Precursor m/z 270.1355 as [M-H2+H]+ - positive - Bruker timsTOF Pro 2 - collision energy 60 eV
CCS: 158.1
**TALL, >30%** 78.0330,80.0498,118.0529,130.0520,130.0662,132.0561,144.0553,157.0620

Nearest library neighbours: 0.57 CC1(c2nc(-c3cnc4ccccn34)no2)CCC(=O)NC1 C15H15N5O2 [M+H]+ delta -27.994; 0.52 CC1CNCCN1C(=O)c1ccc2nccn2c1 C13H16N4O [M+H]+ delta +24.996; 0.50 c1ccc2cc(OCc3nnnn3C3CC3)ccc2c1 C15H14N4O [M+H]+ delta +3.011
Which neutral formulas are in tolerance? C14H17N5O (+2.1 ppm), C11H18FN5O2 (-2.1 ppm), C14H25NS2 (+3.8 ppm); 13 CHNOPSFCl formulas within 10 ppm
Proposed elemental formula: C14H17N5O
Assigned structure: N#Cc1ccncc1N1CCCC(N2CCNC2=O)C1
